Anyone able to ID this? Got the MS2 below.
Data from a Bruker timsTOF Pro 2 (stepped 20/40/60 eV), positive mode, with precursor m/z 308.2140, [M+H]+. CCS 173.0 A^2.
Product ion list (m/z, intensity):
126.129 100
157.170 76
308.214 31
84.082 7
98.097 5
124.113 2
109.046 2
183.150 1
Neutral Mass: 307.2060
Precursor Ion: C17H27FN3O+
Fragments: 157.170 C9H21N2+; 126.129 C8H16N+; 98.097 C6H12N+; 84.082 C5H10N+
Diagnostic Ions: 109.046 = fluorobenzyl, 84.082 = tetrahydropyridinium (piperidine type)
Formula: C17H26FN3O
Rdbe: 6
Groups: tertiary amine; urea; benzene ring; piperidine; aryl fluoride
Smiles: CCCN1CCC(N(C)C(=O)NCc2ccccc2F)CC1
